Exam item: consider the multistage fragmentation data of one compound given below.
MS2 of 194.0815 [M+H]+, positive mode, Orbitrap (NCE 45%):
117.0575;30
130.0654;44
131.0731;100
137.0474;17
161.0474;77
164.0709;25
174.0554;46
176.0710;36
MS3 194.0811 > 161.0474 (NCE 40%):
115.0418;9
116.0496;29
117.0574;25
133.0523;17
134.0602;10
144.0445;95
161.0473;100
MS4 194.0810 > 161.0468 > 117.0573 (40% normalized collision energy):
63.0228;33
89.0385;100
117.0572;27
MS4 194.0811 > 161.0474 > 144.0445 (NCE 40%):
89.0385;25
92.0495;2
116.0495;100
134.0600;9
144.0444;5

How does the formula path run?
C10H12NO3+ -(CH5O)-> C9H7NO2+ -(CO2)-> C8H7N+
C10H12NO3+ -(CH5O)-> C9H7NO2+ -(HO)-> C9H6NO+
Composition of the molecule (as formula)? C10H11NO3
Substance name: 2-(Oxolan-2-yl)pyridine-4-carboxylic acid
Enter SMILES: O=C(O)c1ccnc(C2CCCO2)c1
